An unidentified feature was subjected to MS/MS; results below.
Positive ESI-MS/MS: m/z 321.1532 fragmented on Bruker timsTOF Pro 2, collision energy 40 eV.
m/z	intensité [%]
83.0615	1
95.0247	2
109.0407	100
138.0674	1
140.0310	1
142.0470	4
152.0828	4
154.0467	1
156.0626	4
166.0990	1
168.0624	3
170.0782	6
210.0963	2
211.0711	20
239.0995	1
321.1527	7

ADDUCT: [M+H]+
NEUTRAL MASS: 320.1449
PRECURSOR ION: C16H19F2N4O+
FRAGMENTS: 170.0782 C9H10F2N+; 156.0626 C8H8F2N+; 152.0828 C7H10N3O+; 142.0470 C7H6F2N+; 109.0407 C5H5N2O+
FORMULA: C16H18F2N4O
RDBE: 9
GROUPS: amide, aniline nitrogen, benzene ring, pyrazole, aryl fluoride
SMILES: Cn1nccc1C(=O)N1CCCN(c2ccc(F)c(F)c2)CC1
NAME: 1-(3,4-difluorophenyl)-4-(1-methyl-1H-pyrazole-5-carbonyl)-1,4-diazepane
